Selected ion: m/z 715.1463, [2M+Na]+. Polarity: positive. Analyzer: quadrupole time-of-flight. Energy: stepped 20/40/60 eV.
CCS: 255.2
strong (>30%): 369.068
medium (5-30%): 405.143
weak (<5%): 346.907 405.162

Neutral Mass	346.0787
Formula	C17H15FN2O3S
